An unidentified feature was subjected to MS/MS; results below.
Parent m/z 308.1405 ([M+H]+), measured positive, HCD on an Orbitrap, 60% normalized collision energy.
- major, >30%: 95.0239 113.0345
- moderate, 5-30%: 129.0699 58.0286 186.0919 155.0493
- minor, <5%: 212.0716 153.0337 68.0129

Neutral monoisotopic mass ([M+H]+): 308.1405 - 1.0073 = 307.1332 Da
Against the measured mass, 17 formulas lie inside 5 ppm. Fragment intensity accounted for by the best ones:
C15H18FN3O3 0.0 ppm, 96%
C9H19FN7O2P +3.4 ppm, 100%
C12H19F2N3O4 -3.7 ppm, 82%
C18H17N3O2 +3.7 ppm, 100%
Tie-break: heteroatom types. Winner C18H17N3O2 (+3.7 ppm, RDBE 12); runner-up C9H19FN7O2P needs more element kinds.
The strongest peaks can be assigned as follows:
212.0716 C13H10NO2+, loss of C5H8N2
186.0919 C12H12NO+, loss of C6H6N2O
155.0493 C11H7O+, loss of C7H11N3O
153.0337 C11H5O+, loss of C7H13N3O
129.0699 C10H9+, loss of C8H9N3O2
95.0239 C4H3N2O+, loss of C14H15NO
58.0286 C2H4NO+, loss of C16H14N2O
Bond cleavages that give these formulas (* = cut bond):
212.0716 *C(*)(O)c1ccc2cc(C(=O)NC)ccc2c1
186.0919 *c1ccc2cc(C(=O)NC)ccc2c1
155.0493 *C(=O)c1ccc2cc(*)ccc2c1
153.0337 *C(=O)c1ccc2cc(*)ccc2c1
Here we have Orteronel, C18H17N3O2, whose SMILES is CNC(=O)c1ccc2cc(C3(O)CCn4cncc43)ccc2c1.
So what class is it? Benzenoids > Naphthalenes > Naphthalenecarboxylic acids and derivatives
